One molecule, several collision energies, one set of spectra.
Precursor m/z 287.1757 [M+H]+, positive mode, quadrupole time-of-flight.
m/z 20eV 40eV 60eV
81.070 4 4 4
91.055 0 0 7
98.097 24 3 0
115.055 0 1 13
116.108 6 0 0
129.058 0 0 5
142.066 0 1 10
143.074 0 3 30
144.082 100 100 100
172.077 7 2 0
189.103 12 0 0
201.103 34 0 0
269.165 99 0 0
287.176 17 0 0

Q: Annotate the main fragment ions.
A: 269.165 C17H21N2O+, 201.103 C12H13N2O+, 189.103 C11H13N2O+, 144.082 C10H10N+, 143.074 C10H9N+, 115.055 C9H7+, 98.097 C6H12N+
Q: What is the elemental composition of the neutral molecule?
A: C17H22N2O2
Q: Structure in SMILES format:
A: Cc1cccc2[nH]cc(CC(=O)NCC3CCCC3O)c12
Q: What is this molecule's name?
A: N-{[(1S,2R)-2-hydroxycyclopentyl]methyl}-2-(4-methyl-1H-indol-3-yl)acetamide
